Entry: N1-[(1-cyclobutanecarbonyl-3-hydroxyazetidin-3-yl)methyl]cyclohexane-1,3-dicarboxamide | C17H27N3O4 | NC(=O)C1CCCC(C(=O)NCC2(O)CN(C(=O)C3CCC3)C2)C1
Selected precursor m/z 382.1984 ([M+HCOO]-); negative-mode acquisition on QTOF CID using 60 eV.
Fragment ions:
MAJOR, over 30%: m/z 112.077 [C6H10NO-] / 152.072 [C8H10NO2-]
MODERATE, 5 to 30%: m/z 84.045 [C4H6NO-]
MINOR, up to 5%: m/z 70.029 [C3H4NO-] / 109.015
